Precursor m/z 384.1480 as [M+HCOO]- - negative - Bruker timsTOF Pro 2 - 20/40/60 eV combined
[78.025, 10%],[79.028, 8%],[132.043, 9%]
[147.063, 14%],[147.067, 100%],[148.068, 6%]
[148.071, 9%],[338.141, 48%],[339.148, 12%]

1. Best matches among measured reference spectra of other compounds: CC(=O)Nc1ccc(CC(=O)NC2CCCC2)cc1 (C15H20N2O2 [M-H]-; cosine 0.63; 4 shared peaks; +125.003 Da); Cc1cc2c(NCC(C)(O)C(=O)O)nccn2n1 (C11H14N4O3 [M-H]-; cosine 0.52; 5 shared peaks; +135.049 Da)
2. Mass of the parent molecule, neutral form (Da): 339.1495
3. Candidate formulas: C18H18FN5O (+0.8 ppm), C15H27F2NOS2 (-1.2 ppm), C14H23F2NO6 (+1.3 ppm); 43 CHNOPSFCl formulas within 10 ppm
4. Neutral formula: C18H18FN5O
5. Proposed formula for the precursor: C19H19FN5O3-
6. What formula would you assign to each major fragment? 338.141 C18H17FN5O-; 147.067 C7H7N4-; 147.063 C10H8F-; 79.028 C4H3N2-
7. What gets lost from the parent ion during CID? CH2O2 (formic acid from the adduct) to 338.141
8. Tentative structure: Cc1nc2ccc(NC(=O)NC3CC(c4cccc(F)c4)C3)cn2n1
